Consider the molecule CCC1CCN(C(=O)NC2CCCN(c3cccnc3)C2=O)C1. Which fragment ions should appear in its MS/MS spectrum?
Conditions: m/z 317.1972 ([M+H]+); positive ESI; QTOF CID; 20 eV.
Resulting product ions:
218.0933;999(C11H12N3O2+) 317.1979;966(C17H25N4O2+) 100.1125;360(C6H14N+) 126.0921;191(C7H12NO+) 147.0922;24(C9H11N2+)
Collision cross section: 182.0
